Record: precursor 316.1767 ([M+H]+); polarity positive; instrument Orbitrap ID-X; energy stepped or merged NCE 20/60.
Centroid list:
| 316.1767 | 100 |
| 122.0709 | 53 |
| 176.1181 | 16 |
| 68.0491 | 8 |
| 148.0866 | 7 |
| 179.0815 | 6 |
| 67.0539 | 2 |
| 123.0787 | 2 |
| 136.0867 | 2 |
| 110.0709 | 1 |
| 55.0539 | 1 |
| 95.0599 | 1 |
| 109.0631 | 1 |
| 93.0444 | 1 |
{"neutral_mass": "315.1695", "precursor_ion": "C16H22N5O2+", "formula": "C16H21N5O2", "groups": "imide; urea; piperidine; pyrimidine", "smiles": "Cc1cc(N2CCC(N3CC(=O)N(C4CC4)C3=O)CC2)ncn1"}
